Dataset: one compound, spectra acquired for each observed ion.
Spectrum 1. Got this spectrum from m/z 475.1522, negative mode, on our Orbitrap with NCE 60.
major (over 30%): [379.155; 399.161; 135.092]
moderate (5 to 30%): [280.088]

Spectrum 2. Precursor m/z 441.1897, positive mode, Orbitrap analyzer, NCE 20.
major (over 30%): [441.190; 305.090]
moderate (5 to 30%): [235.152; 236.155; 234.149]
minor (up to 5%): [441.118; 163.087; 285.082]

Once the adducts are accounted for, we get 440.1828 from 475.1522 as [M+Cl]-, 440.1824 from 441.1897 as [M+H]+.
Neutral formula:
C24H23F3N4O
Main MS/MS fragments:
from the [M+H]+ precursor, 305.090 C16H12F3N2O+
SMILES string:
CC(C)c1ccc(NC(=O)c2c(-c3cc(F)ccc3F)ccnc2N2CCC(F)C2)cn1
Any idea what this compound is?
Nav1.1 activator 1
